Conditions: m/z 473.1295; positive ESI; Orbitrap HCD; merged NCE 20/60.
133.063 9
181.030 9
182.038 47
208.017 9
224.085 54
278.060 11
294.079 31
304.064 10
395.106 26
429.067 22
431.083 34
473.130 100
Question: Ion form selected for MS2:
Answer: [M+H]+
Question: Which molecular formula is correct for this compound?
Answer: C27H22Cl2N4
Question: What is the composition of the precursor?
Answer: C27H23Cl2N4+
Question: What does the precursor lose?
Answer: C3H6 (propene) to 431.083
Question: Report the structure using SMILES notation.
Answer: CC(C)N=c1cc2n(-c3ccc(Cl)cc3)c3ccccc3nc-2cc1Nc1ccc(Cl)cc1
Question: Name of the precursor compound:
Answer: clofazimine
